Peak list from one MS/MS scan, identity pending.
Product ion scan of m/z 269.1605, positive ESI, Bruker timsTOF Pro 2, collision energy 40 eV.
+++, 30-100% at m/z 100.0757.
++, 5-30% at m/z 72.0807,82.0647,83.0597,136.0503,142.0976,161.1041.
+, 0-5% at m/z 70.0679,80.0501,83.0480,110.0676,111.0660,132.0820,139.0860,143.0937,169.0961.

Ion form [M+H]+; neutral M computed as 269.1605 - 1.0073 = 268.1532.
Exam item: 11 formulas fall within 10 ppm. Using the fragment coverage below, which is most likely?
C10H22F2N4S -0.4 ppm, 74%
C12H20N4O3 -1.2 ppm, 96%
C10H25N2O4P -7.3 ppm, 75%
C10H19F3N4O +7.9 ppm, 84%
C8H16N10O +8.8 ppm, 89%
Scoring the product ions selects C12H20N4O3 (mass error -1.2 ppm, RDBE 5).
The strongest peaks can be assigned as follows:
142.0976 C6H12N3O+, loss of C6H9NO2
100.0757 C5H10NO+, loss of C7H11N3O2
83.0597 C4H7N2+, loss of C8H14N2O3
82.0647 C5H8N+, loss of C7H13N3O3
72.0807 C4H10N+, loss of C8H11N3O3
Bond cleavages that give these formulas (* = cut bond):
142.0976 *Nc1cnn(CCOC)c1
100.0757 *C1NCCOC1C
83.0597 *Cn1cc(*)cn1
Formula C12H20N4O3 - structure COCCn1cc(NC(=O)C2NCCOC2C)cn1.
